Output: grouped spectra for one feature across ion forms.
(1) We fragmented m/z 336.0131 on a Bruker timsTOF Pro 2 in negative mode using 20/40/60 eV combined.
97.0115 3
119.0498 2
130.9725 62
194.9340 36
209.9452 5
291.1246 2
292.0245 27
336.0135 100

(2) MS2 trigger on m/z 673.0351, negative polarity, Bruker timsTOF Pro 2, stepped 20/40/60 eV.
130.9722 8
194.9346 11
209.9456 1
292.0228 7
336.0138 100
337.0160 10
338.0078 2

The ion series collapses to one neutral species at 337.0204 from 336.0131 as [M-H]-; 337.0212 from 673.0351 as [2M-H]-.
1. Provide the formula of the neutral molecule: C12H16ClNO4S2
2. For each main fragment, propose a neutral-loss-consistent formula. from the [2M-H]- precursor, 336.0138 C12H15ClNO4S2-; 194.9346 C5H4ClO2S2-; 130.9722 C5H4ClS-
3. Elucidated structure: Cc1cc(S(=O)(=O)N2CCC(C(=O)O)C(C)C2)sc1Cl
